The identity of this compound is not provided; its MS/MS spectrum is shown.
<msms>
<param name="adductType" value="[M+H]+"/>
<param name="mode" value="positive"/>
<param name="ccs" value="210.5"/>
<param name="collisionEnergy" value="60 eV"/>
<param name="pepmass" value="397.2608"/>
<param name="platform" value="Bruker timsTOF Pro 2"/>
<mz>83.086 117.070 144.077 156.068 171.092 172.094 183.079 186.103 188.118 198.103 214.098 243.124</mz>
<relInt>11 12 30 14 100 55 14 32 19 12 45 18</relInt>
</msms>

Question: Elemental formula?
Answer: C23H32N4O2
Question: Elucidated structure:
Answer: CC(NC(=O)C(NC(=O)C1CCCCC1)C(C)C)c1ccc(-n2ccnc2)cc1
Question: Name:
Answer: 2-(cyclohexylformamido)-N-{1-[4-(1H-imidazol-1-yl)phenyl]ethyl}-3-methylbutanamide
